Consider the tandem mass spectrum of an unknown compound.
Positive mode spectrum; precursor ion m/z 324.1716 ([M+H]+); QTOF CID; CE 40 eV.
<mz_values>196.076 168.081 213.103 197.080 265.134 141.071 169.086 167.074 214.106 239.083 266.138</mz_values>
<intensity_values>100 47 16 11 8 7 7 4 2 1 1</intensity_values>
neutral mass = 323.1634
precursor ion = C19H22N3O2+
fragments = 265.134 C17H17N2O+, 213.103 C13H13N2O+, 196.076 C13H10NO+, 168.081 C12H10N+, 167.074 C12H9N+
formula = C19H21N3O2
rdbe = 11
groups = amide, benzene ring, pyridine
name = 3-cyclopropyl-3-[(2-methyl-6-phenylpyridin-3-yl)formamido]propanamide
smiles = c1cccc(-c2ccc(C(=O)NC(CC(N)=O)C3CC3)c(C)n2)c1
